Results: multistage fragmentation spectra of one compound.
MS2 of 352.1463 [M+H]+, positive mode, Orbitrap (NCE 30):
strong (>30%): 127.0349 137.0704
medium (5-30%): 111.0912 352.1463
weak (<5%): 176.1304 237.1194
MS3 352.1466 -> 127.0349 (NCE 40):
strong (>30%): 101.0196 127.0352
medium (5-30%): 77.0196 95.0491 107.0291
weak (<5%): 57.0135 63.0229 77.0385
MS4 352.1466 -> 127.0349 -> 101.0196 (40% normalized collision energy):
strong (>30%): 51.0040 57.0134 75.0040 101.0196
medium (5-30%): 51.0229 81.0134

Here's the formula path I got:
C17H20F2N3O3+ -(C10H15N3O3)-> C7H5F2+ -(C2H2)-> C5H3F2+
Question: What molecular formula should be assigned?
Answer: C17H19F2N3O3
Question: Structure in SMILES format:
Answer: Cc1nn(C)c(C)c1C(=O)N(CCC(=O)O)Cc1ccc(F)c(F)c1
Question: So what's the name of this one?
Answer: 3-{N-[(3,4-difluorophenyl)methyl]-1-(1,3,5-trimethyl-1H-pyrazol-4-yl)formamido}propanoic acid
